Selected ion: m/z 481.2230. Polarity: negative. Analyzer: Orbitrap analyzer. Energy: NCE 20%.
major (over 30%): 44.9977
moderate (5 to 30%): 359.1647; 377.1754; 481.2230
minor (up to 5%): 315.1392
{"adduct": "[M+HCOO]-", "candidate_formulas": "C21H33N4O4P (+2.0 ppm), C24H33FO6 (-3.0 ppm), C20H37FN2O3S2 (+4.2 ppm); 59 CHNOPSFCl formulas within 5 ppm", "formula": "C24H33FO6", "name": "flurandrenolide", "smiles": "CC1(C)OC2CC3C4CC(F)C5=CC(=O)CCC5(C)C4C(O)CC3(C)C2(C(=O)CO)O1"}
